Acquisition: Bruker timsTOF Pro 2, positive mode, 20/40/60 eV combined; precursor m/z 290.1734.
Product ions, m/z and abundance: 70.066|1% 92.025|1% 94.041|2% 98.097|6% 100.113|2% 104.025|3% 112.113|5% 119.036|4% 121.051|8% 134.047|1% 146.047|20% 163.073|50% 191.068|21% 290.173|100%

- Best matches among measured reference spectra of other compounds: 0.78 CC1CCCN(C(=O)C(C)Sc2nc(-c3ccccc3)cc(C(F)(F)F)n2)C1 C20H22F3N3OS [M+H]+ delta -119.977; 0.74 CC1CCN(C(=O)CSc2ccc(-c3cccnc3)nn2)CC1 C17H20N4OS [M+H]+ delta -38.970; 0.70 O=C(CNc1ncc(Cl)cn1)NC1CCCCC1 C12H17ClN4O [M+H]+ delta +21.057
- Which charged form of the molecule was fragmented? [M+H]+
- Neutral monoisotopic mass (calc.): 289.1651
- Which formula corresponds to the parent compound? C13H19N7O
- Assigned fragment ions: 191.068 C7H7N6O+, 163.073 C6H7N6+, 146.047 C6H4N5+
- For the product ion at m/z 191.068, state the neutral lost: C6H13N
- Double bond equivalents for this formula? 8
- Functional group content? amide; piperidine; imidazole; pyrimidine
- Predicted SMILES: CC1CCN(C(=O)Cn2cnc3c(N)nc(N)nc32)CC1
